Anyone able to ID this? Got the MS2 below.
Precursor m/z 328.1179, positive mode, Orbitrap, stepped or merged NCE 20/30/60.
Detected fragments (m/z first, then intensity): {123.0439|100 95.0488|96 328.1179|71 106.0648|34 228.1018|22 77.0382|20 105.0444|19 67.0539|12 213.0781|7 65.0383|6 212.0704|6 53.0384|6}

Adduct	[M+H]+
Formula	C18H17NO5
Rdbe	11
Smiles	COc1ccccc1Oc1ccc(N2CC(C(=O)O)CC2=O)cc1
